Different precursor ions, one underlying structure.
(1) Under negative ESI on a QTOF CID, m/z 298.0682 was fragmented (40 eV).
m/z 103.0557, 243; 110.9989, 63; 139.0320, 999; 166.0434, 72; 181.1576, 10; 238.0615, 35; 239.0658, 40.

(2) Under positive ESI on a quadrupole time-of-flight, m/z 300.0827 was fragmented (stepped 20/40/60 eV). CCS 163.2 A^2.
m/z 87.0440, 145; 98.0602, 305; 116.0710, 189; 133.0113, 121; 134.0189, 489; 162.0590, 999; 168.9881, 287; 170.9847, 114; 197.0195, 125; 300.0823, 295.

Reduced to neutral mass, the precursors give 299.0755 from 298.0682 as [M-H]-, 299.0754 from 300.0827 as [M+H]+.
Proposed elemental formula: C14H18ClNO2S. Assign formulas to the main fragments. from the [M+H]+ precursor, 168.9881 C8H6ClS+; 162.0590 C6H12NO2S+; 134.0189 C8H6S+; 116.0710 C5H10NO2+; 98.0602 C5H8NO+. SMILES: O=C(O)CCCN1CCSCC1c1ccc(Cl)cc1.
